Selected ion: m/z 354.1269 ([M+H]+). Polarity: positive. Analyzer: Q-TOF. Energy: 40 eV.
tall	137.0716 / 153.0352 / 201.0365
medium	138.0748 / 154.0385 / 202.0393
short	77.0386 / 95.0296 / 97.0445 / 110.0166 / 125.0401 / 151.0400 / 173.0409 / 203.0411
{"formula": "C16H17F2N3O4", "smiles": "COc1ccc(C(=O)NCc2cc3n(n2)CCCO3)c(OC(F)F)c1", "name": "2-(difluoromethoxy)-4-methoxy-N-({5H,6H,7H-pyrazolo[3,2-b][1,3]oxazin-2-yl}methyl)benzamide"}
